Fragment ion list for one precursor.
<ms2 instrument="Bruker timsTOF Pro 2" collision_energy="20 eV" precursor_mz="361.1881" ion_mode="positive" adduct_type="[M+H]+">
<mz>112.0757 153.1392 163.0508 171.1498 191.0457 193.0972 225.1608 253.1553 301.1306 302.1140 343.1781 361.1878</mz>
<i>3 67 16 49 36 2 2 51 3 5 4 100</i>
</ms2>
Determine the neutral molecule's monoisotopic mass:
360.1798
Which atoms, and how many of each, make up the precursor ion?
C18H25N4O4+
Fragment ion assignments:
343.1781 C18H23N4O3+; 302.1140 C15H16N3O4+; 301.1306 C15H17N4O3+; 191.0457 C9H7N2O3+; 171.1498 C9H19N2O+; 163.0508 C8H7N2O2+; 153.1392 C9H17N2+
The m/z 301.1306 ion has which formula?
C15H17N4O3+
Loss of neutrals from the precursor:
H2O (water) to 343.1781
Empirical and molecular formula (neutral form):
C18H24N4O4
Degree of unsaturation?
9
Anyone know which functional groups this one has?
amide; piperidine; furan
Output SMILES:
c1cocc1-c1noc(CCC(=O)N2CCCC(C(=O)NCCC)C2)n1
Proper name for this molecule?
1-{3-[3-(furan-3-yl)-1,2,4-oxadiazol-5-yl]propanoyl}-N-propylpiperidine-3-carboxamide
